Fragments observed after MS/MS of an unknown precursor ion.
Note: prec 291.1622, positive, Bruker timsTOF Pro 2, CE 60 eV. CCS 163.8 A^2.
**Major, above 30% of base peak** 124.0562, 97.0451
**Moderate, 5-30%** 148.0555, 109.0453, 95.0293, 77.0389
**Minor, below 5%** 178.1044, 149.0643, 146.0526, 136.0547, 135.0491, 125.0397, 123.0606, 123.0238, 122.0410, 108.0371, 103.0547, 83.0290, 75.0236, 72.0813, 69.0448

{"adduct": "[M+H]+", "formula": "C15H19FN4O", "smiles": "CC(NC(C(N)=O)c1ccc(F)cc1)C(C)n1cccn1", "name": "2-(4-fluorophenyl)-2-{[3-(1H-pyrazol-1-yl)butan-2-yl]amino}acetamide"}
